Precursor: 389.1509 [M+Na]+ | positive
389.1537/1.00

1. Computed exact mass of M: 366.1613
2. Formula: C18H26N2O4S
3. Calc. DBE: 7
4. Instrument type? Orbitrap ID-X
5. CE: NCE 20/45/60 merged
